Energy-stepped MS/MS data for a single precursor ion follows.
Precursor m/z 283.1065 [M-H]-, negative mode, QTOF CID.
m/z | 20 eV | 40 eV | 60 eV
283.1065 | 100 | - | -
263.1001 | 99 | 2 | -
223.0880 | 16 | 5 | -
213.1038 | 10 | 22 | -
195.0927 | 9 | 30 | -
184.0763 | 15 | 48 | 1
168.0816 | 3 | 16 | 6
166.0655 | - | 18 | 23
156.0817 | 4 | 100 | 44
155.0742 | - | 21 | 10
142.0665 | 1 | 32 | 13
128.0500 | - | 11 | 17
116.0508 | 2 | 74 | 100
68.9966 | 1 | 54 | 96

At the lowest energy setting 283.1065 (C14H14F3N2O-) is the base peak; at the highest, 116.0508 (C8H6N-) is.
{"fragments": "263.1001 C14H13F2N2O-, 223.0880 C14H11N2O-, 213.1038 C13H13N2O-, 195.0927 C13H11N2-, 184.0763 C12H10NO-, 168.0816 C12H10N-, 166.0655 C12H8N-, 156.0817 C11H10N-", "formula": "C14H15F3N2O", "smiles": "O=C(CCCc1c[nH]c2ccccc12)NCC(F)(F)F", "name": "4-(1H-indol-3-yl)-N-(2,2,2-trifluoroethyl)butanamide"}
